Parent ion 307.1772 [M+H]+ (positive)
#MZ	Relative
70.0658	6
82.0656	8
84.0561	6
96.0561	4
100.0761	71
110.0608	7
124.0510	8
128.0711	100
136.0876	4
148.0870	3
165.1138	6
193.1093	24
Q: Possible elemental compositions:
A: C15H22N4O3 (+2.4 ppm), C13H27N2O4P (-3.0 ppm), C13H24F2N4S (+3.1 ppm), C15H22F4N2 (-6.5 ppm); 15 CHNOPSFCl formulas within 10 ppm
Q: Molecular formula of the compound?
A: C15H22N4O3
Q: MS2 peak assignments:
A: 193.1093 C9H13N4O+, 128.0711 C6H10NO2+, 124.0510 C5H6N3O+, 100.0761 C5H10NO+, 82.0656 C5H8N+
Q: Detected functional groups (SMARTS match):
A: carboxylic acid; amide; tertiary amine; pyrrolidine; pyrazole
Q: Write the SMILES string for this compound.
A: C(=O)(O)C1CCCN1CC(=O)Nc1ccnn1C1CCCC1
Q: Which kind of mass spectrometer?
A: Bruker timsTOF Pro 2
Q: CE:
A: 40 eV
Q: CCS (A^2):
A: 169.9
